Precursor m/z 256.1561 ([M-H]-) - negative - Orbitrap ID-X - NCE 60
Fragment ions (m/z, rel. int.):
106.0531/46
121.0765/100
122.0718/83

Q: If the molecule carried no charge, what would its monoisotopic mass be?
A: 257.1640
Q: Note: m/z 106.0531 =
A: C6H6N2-
Q: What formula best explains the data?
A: C14H19N5
Q: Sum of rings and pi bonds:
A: 8
Q: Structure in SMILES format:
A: n1cc[nH]c1C1CCN(c2nc(C)cnc2C)CC1
